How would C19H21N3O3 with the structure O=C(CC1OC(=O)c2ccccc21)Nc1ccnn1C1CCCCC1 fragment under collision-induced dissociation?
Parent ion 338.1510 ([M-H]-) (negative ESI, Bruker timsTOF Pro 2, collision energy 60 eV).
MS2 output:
77.040=0.229 <C6H5->
82.042=0.060 <C3H4N3->
103.055=1.000 <C8H7->
147.046=0.042 <C9H7O2->
